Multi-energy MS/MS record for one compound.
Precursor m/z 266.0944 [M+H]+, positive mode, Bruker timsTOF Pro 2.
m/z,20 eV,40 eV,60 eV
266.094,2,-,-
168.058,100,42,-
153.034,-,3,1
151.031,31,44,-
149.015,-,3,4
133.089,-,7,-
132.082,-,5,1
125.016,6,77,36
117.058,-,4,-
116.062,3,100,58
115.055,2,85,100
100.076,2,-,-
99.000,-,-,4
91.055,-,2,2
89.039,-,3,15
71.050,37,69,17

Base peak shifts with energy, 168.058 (C9H11ClN+) first, then 115.055 (C9H7+) at the top of the ramp.
Question: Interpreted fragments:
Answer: 168.058 C9H11ClN+; 151.031 C9H8Cl+; 125.016 C7H6Cl+; 116.062 C9H8+; 115.055 C9H7+; 89.039 C7H5+; 71.050 C4H7O+
Question: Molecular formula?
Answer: C14H16ClNO2
Question: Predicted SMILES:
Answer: O=C(NC1CC1c1cccc(Cl)c1)C1CCCO1
